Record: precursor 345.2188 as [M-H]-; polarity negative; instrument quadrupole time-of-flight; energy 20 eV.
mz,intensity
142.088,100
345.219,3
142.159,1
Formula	C20H30N2O3
Groups	carboxylic acid; urea; benzene ring; piperidine
Smiles	CC(C)C(CNC(=O)N1CCC(C(=O)O)C(C)C1)Cc1ccccc1
